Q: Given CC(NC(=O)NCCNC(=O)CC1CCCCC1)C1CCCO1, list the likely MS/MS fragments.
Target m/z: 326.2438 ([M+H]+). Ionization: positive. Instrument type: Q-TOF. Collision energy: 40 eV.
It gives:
# Large, > 30 %
168.1387 [C10H18NO+]
# Medium, 5–30 %
87.0555 [C3H7N2O+], 97.1014 [C7H13+], 99.0804 [C6H11O+], 116.1074 [C6H14NO+], 125.0963 [C8H13O+]
# Small, ≤ 5 %
86.0601 [C4H8NO+]
Ion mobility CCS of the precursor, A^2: 185.4
